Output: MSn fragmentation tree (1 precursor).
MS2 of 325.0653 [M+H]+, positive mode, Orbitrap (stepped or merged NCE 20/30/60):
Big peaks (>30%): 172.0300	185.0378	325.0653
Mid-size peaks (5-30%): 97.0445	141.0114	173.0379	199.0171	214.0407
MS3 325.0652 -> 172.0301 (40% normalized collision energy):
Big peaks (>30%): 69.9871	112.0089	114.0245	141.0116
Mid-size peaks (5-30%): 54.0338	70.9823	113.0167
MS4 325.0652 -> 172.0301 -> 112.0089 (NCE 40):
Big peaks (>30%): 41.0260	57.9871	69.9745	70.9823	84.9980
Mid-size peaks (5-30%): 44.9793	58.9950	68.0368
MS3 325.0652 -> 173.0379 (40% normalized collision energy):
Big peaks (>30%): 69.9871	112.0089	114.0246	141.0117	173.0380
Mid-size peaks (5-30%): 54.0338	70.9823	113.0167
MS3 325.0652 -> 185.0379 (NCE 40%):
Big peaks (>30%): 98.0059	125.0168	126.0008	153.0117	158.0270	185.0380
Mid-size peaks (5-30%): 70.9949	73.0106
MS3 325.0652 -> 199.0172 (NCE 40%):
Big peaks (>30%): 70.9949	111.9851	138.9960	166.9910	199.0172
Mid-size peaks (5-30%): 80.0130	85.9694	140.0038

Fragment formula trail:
C14H14FN2O4S+ -(C8H6FO2)-> C6H8N2O2S+ -(C2H4O2)-> C4H4N2S+
C14H14FN2O4S+ -(C8H5FO2)-> C6H9N2O2S+
C14H14FN2O4S+ -(C7H5FO2)-> C7H9N2O2S+
C14H14FN2O4S+ -(C7H7FO)-> C7H7N2O3S+
1. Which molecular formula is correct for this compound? C14H13FN2O4S
2. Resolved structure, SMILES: COC(=O)c1sc(NC(=O)COc2ccccc2F)nc1C
